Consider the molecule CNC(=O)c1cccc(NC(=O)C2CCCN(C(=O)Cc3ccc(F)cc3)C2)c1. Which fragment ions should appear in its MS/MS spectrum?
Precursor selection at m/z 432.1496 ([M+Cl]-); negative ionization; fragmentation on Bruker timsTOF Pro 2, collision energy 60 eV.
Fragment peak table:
mz,intensity,formula
83.052,3,C5H7O-
92.051,10,C6H6N-
149.072,100,C8H9N2O-
178.067,4,
260.141,63,
Collision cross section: 284.0
